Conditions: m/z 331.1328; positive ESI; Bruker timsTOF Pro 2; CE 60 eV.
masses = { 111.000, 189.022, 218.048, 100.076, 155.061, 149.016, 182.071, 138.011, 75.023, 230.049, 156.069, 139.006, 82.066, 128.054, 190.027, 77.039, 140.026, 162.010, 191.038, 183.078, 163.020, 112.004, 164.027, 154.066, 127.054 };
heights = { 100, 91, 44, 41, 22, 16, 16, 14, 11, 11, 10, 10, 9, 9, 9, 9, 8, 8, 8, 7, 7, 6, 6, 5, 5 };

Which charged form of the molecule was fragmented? [M+H]+
Best-fit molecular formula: C17H19ClN4O
Assigned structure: OC1CCN(C2CN(c3ccc(-c4ccccc4Cl)nn3)C2)C1
